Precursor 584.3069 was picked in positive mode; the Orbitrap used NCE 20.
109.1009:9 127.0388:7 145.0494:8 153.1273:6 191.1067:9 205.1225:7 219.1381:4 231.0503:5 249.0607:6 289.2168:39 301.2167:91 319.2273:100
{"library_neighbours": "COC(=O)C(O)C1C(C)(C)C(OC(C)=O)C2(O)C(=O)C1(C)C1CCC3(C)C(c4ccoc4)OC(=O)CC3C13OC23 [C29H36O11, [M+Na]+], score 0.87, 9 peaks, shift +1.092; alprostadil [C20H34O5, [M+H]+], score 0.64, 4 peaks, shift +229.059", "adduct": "[M+NH4]+", "formula": "C29H42O11", "fragments": "319.2273 C20H31O3+; 301.2167 C20H29O2+; 289.2168 C19H29O2+; 191.1067 C12H15O2+; 109.1009 C8H13+", "class": "Prenol lipids / Terpene glycosides", "smiles": "O=C1OCC=C1CCC1C(=C)CCC2C(C)(COC3OC(COC(=O)CC(=O)O)C(O)C(O)C3O)CCCC12C"}
